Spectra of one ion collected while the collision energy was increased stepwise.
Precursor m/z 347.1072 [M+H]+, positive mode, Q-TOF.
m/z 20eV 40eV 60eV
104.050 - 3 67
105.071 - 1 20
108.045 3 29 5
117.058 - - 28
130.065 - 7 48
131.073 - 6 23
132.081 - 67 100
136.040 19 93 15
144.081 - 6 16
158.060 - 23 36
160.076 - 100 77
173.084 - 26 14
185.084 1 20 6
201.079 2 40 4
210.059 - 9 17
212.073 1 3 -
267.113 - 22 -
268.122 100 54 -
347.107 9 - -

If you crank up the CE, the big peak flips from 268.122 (C16H16N2O2+) to 132.081 (C9H10N+).
fragments: 268.122 C16H16N2O2+, 267.113 C16H15N2O2+, 210.059 C10H12NO2S+, 160.076 C10H10NO+, 158.060 C10H8NO+, 144.081 C10H10N+, 136.040 C7H6NO2+, 132.081 C9H10N+
formula: C17H18N2O4S
smiles: CS(=O)(=O)c1cccc2c1N(C(=O)c1cc(C3CC3)no1)CCC2
name: 1-(3-cyclopropyl-1,2-oxazole-5-carbonyl)-8-methanesulfonyl-1,2,3,4-tetrahydroquinoline
